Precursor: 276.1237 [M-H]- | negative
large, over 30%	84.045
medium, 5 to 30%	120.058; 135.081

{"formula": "C15H19NO4", "rdbe": "7", "smiles": "COc1cc(CCNC(=O)C2(C(=O)O)CC2)ccc1C", "name": "1-{[2-(3-methoxy-4-methylphenyl)ethyl]carbamoyl}cyclopropane-1-carboxylic acid", "instrument": "Bruker timsTOF Pro 2", "collision_energy": "40 eV", "ccs": "167.9"}
